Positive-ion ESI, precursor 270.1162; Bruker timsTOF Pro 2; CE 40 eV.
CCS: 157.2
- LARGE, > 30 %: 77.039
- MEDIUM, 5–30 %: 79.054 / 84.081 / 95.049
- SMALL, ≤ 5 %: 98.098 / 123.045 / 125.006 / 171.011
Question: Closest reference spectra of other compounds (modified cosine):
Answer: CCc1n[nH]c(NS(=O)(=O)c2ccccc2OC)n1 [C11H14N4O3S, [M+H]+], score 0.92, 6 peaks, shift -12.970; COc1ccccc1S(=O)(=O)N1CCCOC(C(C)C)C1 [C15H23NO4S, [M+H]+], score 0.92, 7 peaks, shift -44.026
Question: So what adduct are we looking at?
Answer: [M+H-NH3]+
Question: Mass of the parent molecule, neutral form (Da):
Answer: 286.1351
Question: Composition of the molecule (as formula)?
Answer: C13H22N2O3S
Question: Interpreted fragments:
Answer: 171.011 C7H7O3S+, 95.049 C6H7O+, 84.081 C5H10N+, 79.054 C6H7+, 77.039 C6H5+
Question: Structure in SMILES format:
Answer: CCC(N)(CC)CNS(=O)(=O)c1ccccc1OC
